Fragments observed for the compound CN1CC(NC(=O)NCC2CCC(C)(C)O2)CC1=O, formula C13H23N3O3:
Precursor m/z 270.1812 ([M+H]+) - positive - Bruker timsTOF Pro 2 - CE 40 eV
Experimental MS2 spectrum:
m/z: 93.071, 95.086, 98.061, 99.057, 112.113, 115.087, 130.124, 141.066
Rel. Int.: 3, 34, 100, 6, 7, 6, 12, 8
label: C7H9+, C7H11+, C5H8NO+, C4H7N2O+, C7H14N+, C5H11N2O+, C7H16NO+, C6H9N2O2+
